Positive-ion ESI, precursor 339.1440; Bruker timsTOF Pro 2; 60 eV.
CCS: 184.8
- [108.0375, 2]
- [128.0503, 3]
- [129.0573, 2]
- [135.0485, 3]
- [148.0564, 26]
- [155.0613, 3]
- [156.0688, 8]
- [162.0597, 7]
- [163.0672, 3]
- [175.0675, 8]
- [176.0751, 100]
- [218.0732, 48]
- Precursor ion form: [M+H]+
- Possible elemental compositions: C13H27ClN4S2 (+0.5 ppm), C15H24F2O4S (+1.1 ppm), C16H17F3N4O (+3.8 ppm), C14H14N10O (+4.5 ppm), C8H21F3N6O3S (+5.7 ppm); 55 CHNOPSFCl formulas within 10 ppm
- Write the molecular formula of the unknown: C16H17F3N4O
- Assign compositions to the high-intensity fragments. 218.0732 C11H9FN3O+, 176.0751 C7H10F2N2O+, 175.0675 C7H9F2N2O+, 156.0688 C10H8N2+, 148.0564 C6H8F2NO+
- Best-matching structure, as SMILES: c1cc(CNC(=O)N2CCCC2C(F)F)cc(F)c1-n1ccnc1
